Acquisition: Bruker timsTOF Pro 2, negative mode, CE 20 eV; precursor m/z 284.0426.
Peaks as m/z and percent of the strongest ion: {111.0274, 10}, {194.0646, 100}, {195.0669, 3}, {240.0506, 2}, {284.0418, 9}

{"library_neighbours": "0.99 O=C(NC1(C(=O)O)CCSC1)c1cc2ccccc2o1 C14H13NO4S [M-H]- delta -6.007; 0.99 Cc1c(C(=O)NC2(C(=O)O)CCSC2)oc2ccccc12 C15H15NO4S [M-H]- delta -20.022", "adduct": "[M-H]-", "formula": "C12H15NO3S2", "precursor_ion": "C12H14NO3S2-", "fragments": "194.0646 C10H12NOS-, 111.0274 C6H7S-", "rdbe": "6", "name": "3-(3-ethylthiophene-2-amido)thiolane-3-carboxylic acid", "smiles": "C1(NC(=O)c2sccc2CC)(C(=O)O)CCSC1"}
